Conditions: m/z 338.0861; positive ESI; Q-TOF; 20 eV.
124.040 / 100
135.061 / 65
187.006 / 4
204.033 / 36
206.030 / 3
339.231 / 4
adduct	[M+H]+
formula	C16H16FNO4S
precursor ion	C16H17FNO4S+
fragments	204.033 C7H10NO4S+; 187.006 C7H7O4S+; 135.061 C9H8F+; 124.040 C6H6NO2+
rdbe	9
smiles	CS(=O)(=O)Cc1ccc(C(=O)NC2CCc3c(F)cccc32)o1
name	N-(4-fluoro-2,3-dihydro-1H-inden-1-yl)-5-(methanesulfonylmethyl)furan-2-carboxamide
